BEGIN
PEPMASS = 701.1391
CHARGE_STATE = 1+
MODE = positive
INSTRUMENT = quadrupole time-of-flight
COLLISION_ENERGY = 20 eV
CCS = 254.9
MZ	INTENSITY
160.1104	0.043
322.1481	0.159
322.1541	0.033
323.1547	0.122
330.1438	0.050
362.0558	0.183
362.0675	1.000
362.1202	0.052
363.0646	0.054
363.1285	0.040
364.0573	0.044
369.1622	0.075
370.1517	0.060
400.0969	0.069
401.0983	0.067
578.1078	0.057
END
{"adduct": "[2M+Na]+", "formula": "C13H16F3NO4S", "precursor_ion": "C26H32F6N2NaO8S2+", "smiles": "CC(C)C(NS(=O)(=O)c1ccc(CC(F)(F)F)cc1)C(=O)O", "name": "(2R)-3-methyl-2-[4-(2,2,2-trifluoroethyl)benzenesulfonamido]butanoic acid"}
